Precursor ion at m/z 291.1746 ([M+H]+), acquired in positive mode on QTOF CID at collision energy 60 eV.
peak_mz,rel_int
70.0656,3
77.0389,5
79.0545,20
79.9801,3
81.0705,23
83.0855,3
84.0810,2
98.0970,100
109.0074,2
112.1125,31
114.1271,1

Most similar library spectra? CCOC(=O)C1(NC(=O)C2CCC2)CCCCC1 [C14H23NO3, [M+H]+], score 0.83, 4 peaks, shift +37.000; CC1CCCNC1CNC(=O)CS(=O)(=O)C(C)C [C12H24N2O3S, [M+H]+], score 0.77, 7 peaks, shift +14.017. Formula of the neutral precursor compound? C13H26N2O3S. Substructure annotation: alcohol; sulfonamide; piperidine. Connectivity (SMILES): CC1CC(C)CN(S(=O)(=O)NC2CCC(O)CC2)C1.
